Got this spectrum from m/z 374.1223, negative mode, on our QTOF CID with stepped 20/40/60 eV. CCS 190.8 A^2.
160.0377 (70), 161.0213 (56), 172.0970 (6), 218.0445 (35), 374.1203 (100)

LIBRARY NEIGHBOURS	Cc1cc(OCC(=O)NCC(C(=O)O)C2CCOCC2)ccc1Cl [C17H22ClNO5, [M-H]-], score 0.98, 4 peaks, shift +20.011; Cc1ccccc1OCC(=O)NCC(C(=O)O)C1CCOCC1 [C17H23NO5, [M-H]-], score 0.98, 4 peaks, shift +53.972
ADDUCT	[M-H]-
FORMULA	C17H20F3NO5
FRAGMENTS	218.0445 C9H7F3NO2-, 172.0970 C8H14NO3-
RDBE	7
GROUPS	carboxylic acid, amide, benzene ring, trifluoromethyl
SMILES	O=C(COc1ccccc1C(F)(F)F)NCC(C(=O)O)C1CCOCC1
